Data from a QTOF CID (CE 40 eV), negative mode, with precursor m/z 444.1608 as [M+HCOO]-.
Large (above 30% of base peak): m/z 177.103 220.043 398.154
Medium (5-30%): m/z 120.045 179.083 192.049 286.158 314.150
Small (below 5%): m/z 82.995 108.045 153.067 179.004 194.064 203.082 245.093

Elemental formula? C21H25N3O3S. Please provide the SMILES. O=C(C1CCCCN1C(=O)c1cccs1)N1CCN(c2cccc(O)c2)CC1.
